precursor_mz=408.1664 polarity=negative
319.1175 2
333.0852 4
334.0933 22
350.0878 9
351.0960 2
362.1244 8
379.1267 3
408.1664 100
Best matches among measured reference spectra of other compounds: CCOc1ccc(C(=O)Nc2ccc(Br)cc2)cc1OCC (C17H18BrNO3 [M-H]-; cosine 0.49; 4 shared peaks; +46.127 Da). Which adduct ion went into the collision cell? [M-H]-. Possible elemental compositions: C20H27NO8 (0.0 ppm), C17H27F3N3O3P (-1.3 ppm), C17H28FNO9 (-2.8 ppm), C19H31ClF2NO2P (-3.0 ppm), C21H23N5O4 (-3.2 ppm); 55 CHNOPSFCl formulas within 5 ppm. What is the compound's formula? C21H23N5O4. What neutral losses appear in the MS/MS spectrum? C2H6O (ethanol) to 362.1244. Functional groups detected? amide, aniline nitrogen, benzene ring. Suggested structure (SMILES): CCOc1cc(Nc2nc(=O)[nH]nc2C)c(OCC)cc1NC(=O)c1ccccc1. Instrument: Orbitrap ID-X. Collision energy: NCE 20%.
